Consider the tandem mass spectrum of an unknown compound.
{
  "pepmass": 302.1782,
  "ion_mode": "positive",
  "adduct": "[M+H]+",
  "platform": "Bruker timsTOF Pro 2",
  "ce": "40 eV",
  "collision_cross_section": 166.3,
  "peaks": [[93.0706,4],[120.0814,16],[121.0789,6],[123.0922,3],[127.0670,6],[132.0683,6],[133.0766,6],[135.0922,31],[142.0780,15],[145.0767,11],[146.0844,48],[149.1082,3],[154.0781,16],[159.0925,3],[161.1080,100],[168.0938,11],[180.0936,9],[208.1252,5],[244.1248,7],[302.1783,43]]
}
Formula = C16H20FN5
Smiles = Cc1nccc(C2CCCN(c3nc(C)nc(C)c3F)C2)n1
